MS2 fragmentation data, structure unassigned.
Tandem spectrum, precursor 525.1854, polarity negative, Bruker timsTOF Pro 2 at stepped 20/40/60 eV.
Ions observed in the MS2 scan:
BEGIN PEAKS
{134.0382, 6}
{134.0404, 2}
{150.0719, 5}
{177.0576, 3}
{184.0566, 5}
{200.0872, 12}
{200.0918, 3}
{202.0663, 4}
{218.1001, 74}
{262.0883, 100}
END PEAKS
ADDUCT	[2M-H]-
FRAGMENTS	262.0883 C14H13FNO3-, 200.0872 C13H11FN-, 184.0566 C12H7FN-, 150.0719 C9H9FN-
FORMULA	C14H14FNO3
SMILES	O=C(O)C1Cc2cc(F)ccc2N(C(=O)C2CC2)C1
